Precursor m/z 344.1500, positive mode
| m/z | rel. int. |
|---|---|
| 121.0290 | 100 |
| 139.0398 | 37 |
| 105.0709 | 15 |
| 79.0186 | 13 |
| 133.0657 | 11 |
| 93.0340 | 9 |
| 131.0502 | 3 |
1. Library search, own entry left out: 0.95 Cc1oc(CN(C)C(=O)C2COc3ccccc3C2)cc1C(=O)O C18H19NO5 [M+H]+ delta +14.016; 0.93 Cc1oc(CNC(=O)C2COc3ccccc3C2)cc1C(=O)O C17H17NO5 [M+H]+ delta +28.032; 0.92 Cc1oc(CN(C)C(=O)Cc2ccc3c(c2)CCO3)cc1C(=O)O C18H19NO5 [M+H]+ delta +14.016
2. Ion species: [M+H]+
3. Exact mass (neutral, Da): 343.1420
4. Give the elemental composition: C19H21NO5
5. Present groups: carboxylic acid; amide; benzene ring; furan
6. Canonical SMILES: Cc1oc(CN(C)C(=O)CC2CCOc3ccccc32)cc1C(=O)O
7. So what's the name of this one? 5-{[2-(3,4-dihydro-2H-1-benzopyran-4-yl)-N-methylacetamido]methyl}-2-methylfuran-3-carboxylic acid
8. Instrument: Bruker timsTOF Pro 2
9. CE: 60 eV
10. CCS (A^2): 256.0
